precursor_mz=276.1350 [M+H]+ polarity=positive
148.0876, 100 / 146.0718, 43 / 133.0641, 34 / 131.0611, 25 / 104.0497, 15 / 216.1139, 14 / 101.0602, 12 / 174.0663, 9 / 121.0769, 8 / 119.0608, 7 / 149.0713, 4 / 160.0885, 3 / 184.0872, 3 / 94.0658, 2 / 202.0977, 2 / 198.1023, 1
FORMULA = C14H17N3O3
FRAGMENTS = 216.1139 C12H14N3O+, 174.0663 C9H8N3O+, 160.0885 C9H10N3+, 148.0876 C8H10N3+, 146.0718 C8H8N3+, 131.0611 C8H7N2+, 119.0608 C7H7N2+, 101.0602 C5H9O2+
SMILES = COC(=O)CCCC(=O)Nc1cc(C)c2cn[nH]c2c1
INSTRUMENT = Bruker timsTOF Pro 2
COLLISION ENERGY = 40 eV
CCS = 170.8
